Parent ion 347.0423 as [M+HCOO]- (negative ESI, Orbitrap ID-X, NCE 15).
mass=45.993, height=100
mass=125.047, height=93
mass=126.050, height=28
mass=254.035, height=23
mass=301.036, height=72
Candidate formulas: C16H6N4O3 (+0.4 ppm), C8H7F5N4O3 (+0.9 ppm), C9H12ClN6O2P (-2.3 ppm); 34 CHNOPSFCl formulas within 5 ppm
Predicted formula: C8H7F5N4O3
SMILES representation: O=C(Cn1ccnc1[N+](=O)[O-])NCC(F)(F)C(F)(F)F
What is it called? EF-5
